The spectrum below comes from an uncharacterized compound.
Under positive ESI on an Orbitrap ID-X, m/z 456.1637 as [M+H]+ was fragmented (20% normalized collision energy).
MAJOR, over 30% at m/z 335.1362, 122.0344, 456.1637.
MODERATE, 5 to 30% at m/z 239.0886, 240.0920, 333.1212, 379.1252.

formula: C23H20F3N5O2
smiles: c1cc(Oc2cccc(C=C3CCN(C(=O)Nc4cccnn4)CC3)c2)ncc1C(F)(F)F
